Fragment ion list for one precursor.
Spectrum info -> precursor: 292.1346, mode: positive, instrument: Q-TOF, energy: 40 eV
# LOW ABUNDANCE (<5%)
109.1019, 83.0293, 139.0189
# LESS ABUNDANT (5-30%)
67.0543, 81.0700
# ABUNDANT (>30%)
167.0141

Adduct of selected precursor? [M+H-CH3OH]+. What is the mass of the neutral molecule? 323.1533. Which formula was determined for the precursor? C16H19FNO3+. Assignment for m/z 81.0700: C6H9+. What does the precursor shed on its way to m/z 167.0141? C8H15N. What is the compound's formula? C17H22FNO4. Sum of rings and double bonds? 7. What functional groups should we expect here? carboxylic acid; amide; methoxy; benzene ring; pyrrolidine; aryl fluoride. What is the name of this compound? 3-fluoro-4-[2-(methoxymethyl)-2-propylpyrrolidine-1-carbonyl]benzoic acid. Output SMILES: CCCC1(COC)CCCN1C(=O)c1ccc(C(=O)O)cc1F.
